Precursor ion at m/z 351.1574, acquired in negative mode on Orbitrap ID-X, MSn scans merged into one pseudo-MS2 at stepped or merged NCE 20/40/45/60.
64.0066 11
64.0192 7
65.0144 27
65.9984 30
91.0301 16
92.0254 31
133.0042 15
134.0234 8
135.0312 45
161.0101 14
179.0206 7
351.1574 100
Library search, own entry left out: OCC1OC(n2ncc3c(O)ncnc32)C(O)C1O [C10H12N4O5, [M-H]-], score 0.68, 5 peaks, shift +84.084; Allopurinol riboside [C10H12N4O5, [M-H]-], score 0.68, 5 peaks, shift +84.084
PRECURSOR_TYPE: [M-H]-
Possible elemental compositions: C18H20N6O2 (-0.3 ppm), C10H24N8O4S (+1.6 ppm), C15H29FN2O2S2 (-2.2 ppm), C15H26F6S (-3.6 ppm), C17H24F4O3 (-4.2 ppm); 29 CHNOPSFCl formulas within 5 ppm
Best-fit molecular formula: C18H20N6O2
Write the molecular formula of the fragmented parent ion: C18H19N6O2-
Fragment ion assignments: 161.0101 C6HN4O2-, 135.0312 C5H3N4O-, 91.0301 C5H3N2-
Name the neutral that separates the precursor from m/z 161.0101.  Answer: C12H18N2
Any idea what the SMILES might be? Cc1cccc(N2CCN(C(=O)c3[nH]nc4c(=O)[nH]cnc34)CC2)c1C
